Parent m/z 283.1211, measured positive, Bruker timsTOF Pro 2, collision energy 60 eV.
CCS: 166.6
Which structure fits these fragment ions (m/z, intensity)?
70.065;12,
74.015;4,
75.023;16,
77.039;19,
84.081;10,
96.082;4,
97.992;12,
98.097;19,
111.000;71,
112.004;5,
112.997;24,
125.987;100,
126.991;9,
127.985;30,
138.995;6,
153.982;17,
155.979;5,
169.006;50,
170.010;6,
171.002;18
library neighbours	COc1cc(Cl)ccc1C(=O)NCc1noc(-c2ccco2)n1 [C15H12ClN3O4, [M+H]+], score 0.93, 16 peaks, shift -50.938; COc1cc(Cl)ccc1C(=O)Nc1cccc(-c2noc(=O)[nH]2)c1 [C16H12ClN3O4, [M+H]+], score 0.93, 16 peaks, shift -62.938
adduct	[M+H]+
neutral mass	282.1135
candidate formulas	C14H19ClN2O2 (+1.1 ppm), C7H19ClN8S (-1.3 ppm), C10H17F3N4S (+4.3 ppm); 26 CHNOPSFCl formulas within 10 ppm
formula	C14H19ClN2O2
fragments	169.006 C8H6ClO2+, 153.982 C7H3ClO2+, 125.987 C6H3ClO+, 111.000 C6H4Cl+, 98.097 C6H12N+, 97.992 C5H3Cl+, 77.039 C6H5+, 75.023 C6H3+
smiles	COc1cc(Cl)ccc1C(=O)NCC1CCCN1C
